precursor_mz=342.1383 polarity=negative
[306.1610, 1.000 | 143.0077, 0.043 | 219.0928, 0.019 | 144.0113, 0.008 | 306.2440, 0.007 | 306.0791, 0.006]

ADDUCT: [M+Cl]-
CANDIDATE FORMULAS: C19H21N3O (+1.4 ppm), C11H25N5O3S (+3.5 ppm), C17H26NO2P (-4.0 ppm); 9 CHNOPSFCl formulas within 5 ppm
FORMULA: C19H21N3O
FRAGMENTS: 306.1610 C19H20N3O-
GROUPS: amide; benzene ring; imidazole
NAME: N-[1-(1H-benzimidazol-2-yl)-2-phenylethyl]-2-methylpropanamide
SMILES: CC(C)C(=O)NC(Cc1ccccc1)c1nc2ccccc2[nH]1
INSTRUMENT: Orbitrap ID-X
COLLISION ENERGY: NCE 20
